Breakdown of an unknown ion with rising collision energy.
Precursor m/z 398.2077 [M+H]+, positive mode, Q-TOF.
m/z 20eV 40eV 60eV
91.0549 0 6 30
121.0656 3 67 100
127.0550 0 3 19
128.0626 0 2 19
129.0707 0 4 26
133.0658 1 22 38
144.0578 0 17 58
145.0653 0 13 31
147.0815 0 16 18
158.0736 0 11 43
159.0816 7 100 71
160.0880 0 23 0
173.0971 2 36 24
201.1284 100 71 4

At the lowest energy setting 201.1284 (C14H17O+) is the base peak; at the highest, 121.0656 (C8H9O+) is.
1. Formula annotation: C22H27N3O4
2. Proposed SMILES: COc1ccc(C2(C(=O)N3CCOC(c4nnc(C)o4)C3)CC3(CCC3)C2)cc1
